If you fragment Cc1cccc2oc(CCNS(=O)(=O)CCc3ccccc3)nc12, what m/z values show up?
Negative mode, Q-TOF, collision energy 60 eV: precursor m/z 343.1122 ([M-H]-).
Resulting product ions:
146.061 | 1.00
145.053 | 0.30
144.045 | 0.18
131.037 | 0.29
119.049 | 0.03
116.049 | 0.03
106.043 | 0.03
Collision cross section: 190.8
